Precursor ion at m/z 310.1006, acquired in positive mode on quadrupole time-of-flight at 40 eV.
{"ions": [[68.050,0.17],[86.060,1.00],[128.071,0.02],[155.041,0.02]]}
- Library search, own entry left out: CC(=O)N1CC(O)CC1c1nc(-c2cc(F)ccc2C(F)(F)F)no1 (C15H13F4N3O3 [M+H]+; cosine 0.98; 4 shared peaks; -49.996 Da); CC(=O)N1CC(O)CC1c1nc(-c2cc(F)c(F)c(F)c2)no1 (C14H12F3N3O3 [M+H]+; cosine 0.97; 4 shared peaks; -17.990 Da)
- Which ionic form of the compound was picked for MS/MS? [M+H]+
- What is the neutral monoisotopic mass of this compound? 309.0925
- Which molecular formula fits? C14H13F2N3O3
- What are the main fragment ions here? 86.060 C4H8NO+; 68.050 C4H6N+
- What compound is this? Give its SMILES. c1c(-c2noc(C3CC(O)CN3C(C)=O)n2)ccc(F)c1F
